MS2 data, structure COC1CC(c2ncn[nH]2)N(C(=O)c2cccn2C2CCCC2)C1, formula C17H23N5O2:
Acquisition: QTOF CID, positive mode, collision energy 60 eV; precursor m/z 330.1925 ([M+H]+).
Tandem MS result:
STRONG (>30%)	94.0298
MEDIUM (5-30%)	96.0567; 162.0923
